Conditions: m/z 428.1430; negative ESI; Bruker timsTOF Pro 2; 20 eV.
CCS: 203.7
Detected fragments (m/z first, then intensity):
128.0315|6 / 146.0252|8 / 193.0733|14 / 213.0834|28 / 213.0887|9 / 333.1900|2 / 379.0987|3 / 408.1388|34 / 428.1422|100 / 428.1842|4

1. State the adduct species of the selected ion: [M-H]-
2. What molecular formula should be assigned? C22H21F2N3O4
3. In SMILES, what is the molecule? CCN(CC(=O)Nc1c(F)cccc1F)C(=O)CCCN1C(=O)c2ccccc2C1=O
